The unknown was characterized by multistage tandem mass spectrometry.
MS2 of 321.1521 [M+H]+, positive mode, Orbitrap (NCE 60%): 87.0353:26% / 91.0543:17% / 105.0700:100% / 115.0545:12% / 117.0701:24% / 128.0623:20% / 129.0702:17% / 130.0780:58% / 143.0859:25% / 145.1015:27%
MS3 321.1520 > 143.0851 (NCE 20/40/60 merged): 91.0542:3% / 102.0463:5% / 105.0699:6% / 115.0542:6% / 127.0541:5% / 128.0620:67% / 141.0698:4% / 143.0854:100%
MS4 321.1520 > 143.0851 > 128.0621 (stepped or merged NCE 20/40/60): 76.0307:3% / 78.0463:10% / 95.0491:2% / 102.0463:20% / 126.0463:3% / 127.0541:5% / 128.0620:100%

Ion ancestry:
C16H19F2N4O+ -(C5H8F2N4O)-> C11H11+ -(CH3)-> C10H8+
Which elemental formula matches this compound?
C16H18F2N4O
Connectivity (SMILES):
Cc1ccccc1CC1CN(C(=O)Nc2cnn(C(F)F)c2)C1
